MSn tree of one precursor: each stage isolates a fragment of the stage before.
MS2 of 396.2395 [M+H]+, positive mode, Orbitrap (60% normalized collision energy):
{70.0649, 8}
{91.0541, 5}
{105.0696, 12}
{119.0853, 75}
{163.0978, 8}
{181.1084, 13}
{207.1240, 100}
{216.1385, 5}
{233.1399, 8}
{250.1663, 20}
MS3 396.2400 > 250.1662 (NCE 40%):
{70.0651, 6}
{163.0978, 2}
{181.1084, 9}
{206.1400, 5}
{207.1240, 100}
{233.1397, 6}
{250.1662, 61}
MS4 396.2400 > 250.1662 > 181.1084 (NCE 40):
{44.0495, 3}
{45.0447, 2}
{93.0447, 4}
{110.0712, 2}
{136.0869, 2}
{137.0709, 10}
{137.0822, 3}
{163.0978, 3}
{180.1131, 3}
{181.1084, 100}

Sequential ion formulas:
C22H30N5O2+ -(C10H10O)-> C12H20N5O+ -(C4H7N)-> C8H13N4O+
Q: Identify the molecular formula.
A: C22H29N5O2
Q: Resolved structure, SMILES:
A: CCc1cccc(CC(=O)N2CCN(c3cc(N4CCOCC4)ncn3)CC2)c1
